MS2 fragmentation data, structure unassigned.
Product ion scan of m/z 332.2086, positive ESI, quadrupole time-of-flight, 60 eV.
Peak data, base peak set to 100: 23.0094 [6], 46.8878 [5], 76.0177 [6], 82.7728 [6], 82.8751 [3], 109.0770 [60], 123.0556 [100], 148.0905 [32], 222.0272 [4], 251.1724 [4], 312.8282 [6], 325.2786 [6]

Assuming [M+H]+, what neutral mass results? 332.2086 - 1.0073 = 331.2013 Da.
16 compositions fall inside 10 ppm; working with C17H25N5O2 (+1.5 ppm; RDBE 8).
Interpreting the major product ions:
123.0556 C6H7N2O+, loss of C11H19N3O
109.0770 C6H9N2+, loss of C11H17N3O2
76.0177 C5H2N+, loss of C12H24N4O2
Observed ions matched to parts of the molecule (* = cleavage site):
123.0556 *C(=O)c1n[nH]c(C)c1C
109.0770 *c1c(C)nn(C)c1C
With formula C17H25N5O2, the structure that explains the spectrum is Cc1nn(C)c(C)c1C1OCCC1CNC(=O)c1n[nH]c(C)c1C.
